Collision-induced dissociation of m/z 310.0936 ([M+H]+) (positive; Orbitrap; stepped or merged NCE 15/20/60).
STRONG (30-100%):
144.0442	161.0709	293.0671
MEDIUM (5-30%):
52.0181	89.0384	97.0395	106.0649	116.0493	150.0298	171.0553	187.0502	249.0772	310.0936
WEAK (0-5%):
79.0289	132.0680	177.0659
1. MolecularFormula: C15H11N5O3
2. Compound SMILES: NC(=O)c1nccnc1C(=O)Nc1cccc(-c2ncco2)c1
